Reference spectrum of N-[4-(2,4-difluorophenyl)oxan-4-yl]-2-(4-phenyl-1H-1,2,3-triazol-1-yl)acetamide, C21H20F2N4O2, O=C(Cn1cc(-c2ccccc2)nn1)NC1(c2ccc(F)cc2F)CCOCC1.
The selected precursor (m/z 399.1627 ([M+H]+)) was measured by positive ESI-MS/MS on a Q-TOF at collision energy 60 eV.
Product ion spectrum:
91.0548; 20
127.0361; 100
139.0362; 20
141.0519; 13
146.0723; 39
153.0519; 13
164.0440; 11
167.0679; 19
CCS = 197.4
